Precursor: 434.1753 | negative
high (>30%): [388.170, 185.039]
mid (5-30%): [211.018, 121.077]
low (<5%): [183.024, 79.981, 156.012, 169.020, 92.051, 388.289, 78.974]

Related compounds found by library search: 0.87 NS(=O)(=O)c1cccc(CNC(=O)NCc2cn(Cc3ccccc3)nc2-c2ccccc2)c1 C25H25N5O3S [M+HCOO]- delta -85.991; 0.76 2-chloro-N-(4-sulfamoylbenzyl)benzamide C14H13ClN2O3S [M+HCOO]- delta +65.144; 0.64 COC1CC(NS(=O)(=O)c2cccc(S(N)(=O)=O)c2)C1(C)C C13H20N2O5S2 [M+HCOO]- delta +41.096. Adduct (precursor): [M+HCOO]-. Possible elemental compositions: C20H27N3O3S (-0.6 ppm), C13H27N9OS2 (-2.3 ppm), C20H24FN3O4 (+5.2 ppm), C11H32N7O2PS2 (-6.6 ppm); 90 CHNOPSFCl formulas within 10 ppm. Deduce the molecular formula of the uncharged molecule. C20H27N3O3S. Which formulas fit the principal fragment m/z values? 388.170 C20H26N3O3S-; 211.018 C8H7N2O3S-; 185.039 C7H9N2O2S-; 121.077 C7H9N2-; 79.981 H2NO2S-. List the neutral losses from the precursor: CH2O2 (formic acid from the adduct) to 388.170. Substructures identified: sulfonamide, urea, benzene ring. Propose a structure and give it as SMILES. CC(C)C(CNC(=O)NCc1cccc(S(N)(=O)=O)c1)Cc1ccccc1. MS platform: Bruker timsTOF Pro 2. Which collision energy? 20/40/60 eV combined. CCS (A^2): 201.4.
